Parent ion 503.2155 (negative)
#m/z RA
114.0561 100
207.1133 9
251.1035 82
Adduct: [2M-H]-
Formula: C12H16N2O4
Smiles: Cc1noc(C)c1CC(=O)N1CCC(C(=O)O)C1
Instrument: Bruker timsTOF Pro 2
Collision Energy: 40 eV
Ccs: 219.8
